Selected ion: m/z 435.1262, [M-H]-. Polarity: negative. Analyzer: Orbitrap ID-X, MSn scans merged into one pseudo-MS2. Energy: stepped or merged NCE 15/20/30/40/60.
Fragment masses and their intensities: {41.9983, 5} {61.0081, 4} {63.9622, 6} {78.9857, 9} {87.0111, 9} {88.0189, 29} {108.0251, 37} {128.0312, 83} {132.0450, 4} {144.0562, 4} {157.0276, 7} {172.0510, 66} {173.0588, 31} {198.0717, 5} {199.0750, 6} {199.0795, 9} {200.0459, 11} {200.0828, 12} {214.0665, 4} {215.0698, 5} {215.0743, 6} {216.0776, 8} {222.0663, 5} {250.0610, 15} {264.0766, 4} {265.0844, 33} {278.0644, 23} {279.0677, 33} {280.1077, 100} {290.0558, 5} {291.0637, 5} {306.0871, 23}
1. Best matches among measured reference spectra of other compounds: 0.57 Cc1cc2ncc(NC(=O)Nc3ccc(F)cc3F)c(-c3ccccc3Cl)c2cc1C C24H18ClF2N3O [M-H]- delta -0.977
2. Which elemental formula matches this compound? C23H18F2N4O3
3. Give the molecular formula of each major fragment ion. 280.1077 C16H14N3O2-, 173.0588 C9H7N3O-, 172.0510 C9H6N3O-, 128.0312 C6H4F2N-, 108.0251 C6H3FN-
4. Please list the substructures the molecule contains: methoxy, urea, benzene ring, pyrimidine, aryl fluoride
5. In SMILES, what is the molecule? COc1ccc(-n2c(C)nc3ccc(NC(=O)Nc4cc(F)ccc4F)cc3c2=O)cc1
